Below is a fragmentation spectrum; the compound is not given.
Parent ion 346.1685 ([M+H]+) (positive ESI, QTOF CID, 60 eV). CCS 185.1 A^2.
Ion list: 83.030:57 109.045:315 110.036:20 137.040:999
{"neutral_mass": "345.1601", "precursor_ion": "C17H21FN5O2+", "fragments": "137.040 C8H6FO+, 109.045 C7H6F+", "diagnostic_ions": "109.045 = fluorobenzyl", "formula": "C17H20FN5O2", "rdbe": "10", "groups": "amide; aniline nitrogen; benzene ring; piperidine; imidazole; aryl fluoride", "smiles": "Cc1cccc(C(=O)N2CCC(n3cnc(C(N)=O)c3N)CC2)c1F"}
